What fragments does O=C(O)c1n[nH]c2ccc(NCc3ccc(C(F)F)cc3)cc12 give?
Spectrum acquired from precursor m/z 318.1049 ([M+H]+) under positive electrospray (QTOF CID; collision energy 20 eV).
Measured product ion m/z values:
+++ (>30%) | 141.052 [C8H7F2+], 160.051
++ (5-30%) | 177.054 [C8H7N3O2+], 318.105 [C16H14F2N3O2+], 300.095 [C16H12F2N3O+]
+ (<5%) | 298.097 [C16H13FN3O2+]
Collision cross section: 177.9
